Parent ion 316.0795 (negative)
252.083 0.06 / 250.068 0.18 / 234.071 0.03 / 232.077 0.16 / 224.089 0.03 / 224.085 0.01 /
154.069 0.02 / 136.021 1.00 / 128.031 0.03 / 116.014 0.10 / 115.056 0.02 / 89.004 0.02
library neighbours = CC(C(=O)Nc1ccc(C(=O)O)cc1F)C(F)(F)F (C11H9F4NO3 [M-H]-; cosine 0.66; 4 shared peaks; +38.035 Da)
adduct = [M-H]-
formula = C17H13F2NO3
precursor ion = C17H12F2NO3-
groups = lactone; amide; benzene ring; aryl fluoride
smiles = CC1(C(=O)Nc2ccc(F)cc2F)Cc2ccccc2C(=O)O1
instrument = Bruker timsTOF Pro 2
collision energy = 40 eV
ccs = 169.6
